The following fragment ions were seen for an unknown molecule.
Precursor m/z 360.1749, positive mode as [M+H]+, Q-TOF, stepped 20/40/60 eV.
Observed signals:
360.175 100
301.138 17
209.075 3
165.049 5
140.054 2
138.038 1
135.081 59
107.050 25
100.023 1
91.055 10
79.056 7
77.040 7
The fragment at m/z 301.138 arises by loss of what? C2H5NO. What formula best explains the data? C19H25N3O2S. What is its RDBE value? 9. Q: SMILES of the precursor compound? N1(Cc2cccc(OCC)c2)CCC(NC(C)=O)(c2nc(C)cs2)C1.
